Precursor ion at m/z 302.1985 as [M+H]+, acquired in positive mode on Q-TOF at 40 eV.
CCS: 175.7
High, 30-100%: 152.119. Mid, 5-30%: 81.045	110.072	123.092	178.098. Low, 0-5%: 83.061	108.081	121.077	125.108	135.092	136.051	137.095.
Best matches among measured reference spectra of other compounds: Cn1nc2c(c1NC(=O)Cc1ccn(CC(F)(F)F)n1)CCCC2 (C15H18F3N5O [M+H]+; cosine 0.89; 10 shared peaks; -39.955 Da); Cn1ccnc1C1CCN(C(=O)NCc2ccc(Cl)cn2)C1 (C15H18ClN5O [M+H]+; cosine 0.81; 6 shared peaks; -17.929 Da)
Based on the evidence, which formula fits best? C16H23N5O
What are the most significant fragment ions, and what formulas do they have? 178.098 C9H12N3O+, 152.119 C8H14N3+, 123.092 C7H11N2+, 110.072 C5H8N3+, 81.045 C4H5N2+
What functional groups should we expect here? amide; pyrazole
Candidate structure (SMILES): CC(C)n1ccc(CC(=O)Nc2c3c(nn2C)CCCC3)n1
Record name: N-(2-methyl-4,5,6,7-tetrahydro-2H-indazol-3-yl)-2-[1-(propan-2-yl)-1H-pyrazol-3-yl]acetamide
